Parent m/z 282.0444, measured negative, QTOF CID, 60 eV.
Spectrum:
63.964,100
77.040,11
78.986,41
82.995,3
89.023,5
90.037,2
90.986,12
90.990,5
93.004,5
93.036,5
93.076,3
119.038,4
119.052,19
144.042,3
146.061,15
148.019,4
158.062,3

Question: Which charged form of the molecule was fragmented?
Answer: [M-H]-
Question: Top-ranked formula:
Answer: C12H13NO5S
Question: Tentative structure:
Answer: O=C(O)c1cccc(C(=O)NC2CCS(=O)(=O)C2)c1
